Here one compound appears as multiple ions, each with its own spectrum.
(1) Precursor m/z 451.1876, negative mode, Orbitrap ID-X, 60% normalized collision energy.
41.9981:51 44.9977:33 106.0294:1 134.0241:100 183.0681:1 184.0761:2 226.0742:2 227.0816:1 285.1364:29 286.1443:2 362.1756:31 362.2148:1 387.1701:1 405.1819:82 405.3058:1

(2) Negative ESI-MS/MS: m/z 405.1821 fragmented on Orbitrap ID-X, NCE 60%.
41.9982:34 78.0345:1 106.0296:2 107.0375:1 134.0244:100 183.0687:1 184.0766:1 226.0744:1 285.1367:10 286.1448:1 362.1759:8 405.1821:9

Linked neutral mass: 406.1894 from 451.1876 as [M+HCOO]-; 406.1894 from 405.1821 as [M-H]-
FORMULA: C24H26N2O4
FRAGMENTS: from the [M-H]- precursor, 362.1759 C23H24NO3-; 285.1367 C17H19NO3-; 134.0244 C7H4NO2-; 41.9982 CNO-
SMILES: NC(=O)c1cccc(Oc2ccc(NC(=O)C34CC5CC(CC(O)(C5)C3)C4)cc2)c1
